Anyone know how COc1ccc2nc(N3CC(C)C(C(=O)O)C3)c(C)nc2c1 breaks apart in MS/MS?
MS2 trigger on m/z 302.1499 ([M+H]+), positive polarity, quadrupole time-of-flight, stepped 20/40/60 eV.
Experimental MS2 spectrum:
Peak m/z	302.1510	173.0718	284.1402	117.0217	175.0872	77.0397	256.1455	102.0346
height	1.00	0.39	0.32	0.13	0.10	0.08	0.07	0.07
ion	C16H20N3O3+	C10H9N2O+	C16H18N3O2+	-	C10H11N2O+	C6H5+	C15H18N3O+	-
